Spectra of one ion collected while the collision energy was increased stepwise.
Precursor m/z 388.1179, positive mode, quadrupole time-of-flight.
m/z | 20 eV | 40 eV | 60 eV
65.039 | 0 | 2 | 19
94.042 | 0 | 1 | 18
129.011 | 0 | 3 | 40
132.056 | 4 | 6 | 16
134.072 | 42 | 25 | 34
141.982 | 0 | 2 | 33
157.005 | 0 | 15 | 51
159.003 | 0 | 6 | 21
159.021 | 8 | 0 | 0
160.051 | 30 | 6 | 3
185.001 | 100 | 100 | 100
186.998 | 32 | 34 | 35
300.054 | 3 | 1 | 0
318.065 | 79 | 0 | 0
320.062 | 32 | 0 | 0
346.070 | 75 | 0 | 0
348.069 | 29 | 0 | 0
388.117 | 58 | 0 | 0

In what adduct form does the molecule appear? [M+H]+. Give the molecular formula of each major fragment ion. 346.070 C15H13ClN5O3+; 185.001 C8H6ClO3+; 157.005 C7H6ClO2+; 129.011 C6H6ClO+. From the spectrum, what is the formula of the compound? C18H18ClN5O3. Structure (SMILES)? c1(NC(=O)c2cc(Cl)c(OC(C)C)c(OC)c2)cccc(-n2cnnn2)c1.
